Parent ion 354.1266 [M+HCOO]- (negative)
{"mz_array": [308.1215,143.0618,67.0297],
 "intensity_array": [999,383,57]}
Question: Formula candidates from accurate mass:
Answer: C18H16FN3O (+2.1 ppm), C12H18F3N3O3 (-5.3 ppm), C13H16F5N3 (+6.3 ppm), C12H21ClFN3O3 (+9.2 ppm), C11H21FN3O4P (+9.8 ppm); 33 CHNOPSFCl formulas within 10 ppm
Question: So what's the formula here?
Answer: C18H16FN3O
Question: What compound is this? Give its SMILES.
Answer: Cc1cc(CNC(=O)c2ccc(-n3ccnc3)cc2)ccc1F
Question: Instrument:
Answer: Bruker timsTOF Pro 2
Question: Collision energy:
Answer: stepped 20/40/60 eV
Question: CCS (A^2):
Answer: 190.3
